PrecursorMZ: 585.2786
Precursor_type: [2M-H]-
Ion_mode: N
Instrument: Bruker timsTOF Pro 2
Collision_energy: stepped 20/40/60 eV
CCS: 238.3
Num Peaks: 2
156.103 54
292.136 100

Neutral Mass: 293.1427
Formula: C16H20FNO3
Fragments: 156.103 C8H14NO2-
Smiles: O=C(Cc1ccc(F)cc1)NC1CCCCCC1C(=O)O
